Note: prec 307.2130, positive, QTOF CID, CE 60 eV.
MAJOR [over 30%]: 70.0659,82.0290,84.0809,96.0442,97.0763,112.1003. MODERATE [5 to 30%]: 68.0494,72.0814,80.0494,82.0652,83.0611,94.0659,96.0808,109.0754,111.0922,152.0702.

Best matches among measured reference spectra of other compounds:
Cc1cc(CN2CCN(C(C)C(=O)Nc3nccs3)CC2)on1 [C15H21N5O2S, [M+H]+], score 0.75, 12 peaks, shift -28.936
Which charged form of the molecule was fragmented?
[M+H]+
What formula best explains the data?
C16H26N4O2
Main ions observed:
97.0763 C5H9N2+, 82.0290 C4H4NO+, 70.0659 C4H8N+
Which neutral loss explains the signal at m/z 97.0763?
C11H18N2O2
Any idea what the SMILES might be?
CCN1CCN(C2CCN(C(=O)Cc3cc(C)no3)C2)CC1
